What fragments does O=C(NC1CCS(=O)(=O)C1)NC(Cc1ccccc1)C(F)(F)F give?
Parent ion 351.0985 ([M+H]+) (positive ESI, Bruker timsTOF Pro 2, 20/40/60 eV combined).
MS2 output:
mz: [109.0430, 109.0450, 109.0471, 122.0391, 136.0430, 137.0379, 138.0405, 173.0584, 176.0555, 178.0497, 190.0768, 190.0849, 216.0644, 226.1198, 332.1011]
intensity: [3, 5, 3, 3, 100, 3, 6, 6, 2, 3, 2, 7, 3, 4, 3]
ann: [null, null, null, null, "C4H10NO2S+", "C3H9N2O2S+", null, "C9H8F3+", null, null, null, "C9H11F3N+", null, null, "C14H18F2N2O3S+"]
Ion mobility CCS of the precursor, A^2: 169.7
